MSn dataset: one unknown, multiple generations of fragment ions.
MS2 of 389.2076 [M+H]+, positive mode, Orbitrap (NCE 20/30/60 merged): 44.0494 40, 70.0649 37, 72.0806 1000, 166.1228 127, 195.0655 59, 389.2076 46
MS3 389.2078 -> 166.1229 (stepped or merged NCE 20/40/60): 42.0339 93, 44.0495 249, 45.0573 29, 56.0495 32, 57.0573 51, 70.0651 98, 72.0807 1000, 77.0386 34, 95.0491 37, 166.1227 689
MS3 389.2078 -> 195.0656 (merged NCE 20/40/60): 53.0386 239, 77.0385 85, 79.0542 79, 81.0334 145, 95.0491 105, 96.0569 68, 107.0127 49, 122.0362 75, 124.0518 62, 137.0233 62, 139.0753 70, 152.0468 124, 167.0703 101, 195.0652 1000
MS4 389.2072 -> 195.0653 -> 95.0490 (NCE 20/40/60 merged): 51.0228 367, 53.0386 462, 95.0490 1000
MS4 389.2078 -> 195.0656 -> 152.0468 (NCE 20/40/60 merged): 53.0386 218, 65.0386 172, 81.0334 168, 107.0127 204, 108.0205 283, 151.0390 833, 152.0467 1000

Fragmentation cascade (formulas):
C21H29N2O5+ -(C11H13NO4)-> C10H16NO+
C21H29N2O5+ -(C11H18N2O)-> C10H11O4+ -(C4H4O3)-> C6H7O+
C21H29N2O5+ -(C11H18N2O)-> C10H11O4+ -(C2H3O)-> C8H8O3+
Question: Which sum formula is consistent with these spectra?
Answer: C21H28N2O5
Question: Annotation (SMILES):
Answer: O(C)c1cc(C(=O)NCc2ccc(OCCN(C)C)cc2)cc(OC)c1OC
Question: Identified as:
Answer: trimethobenzamide
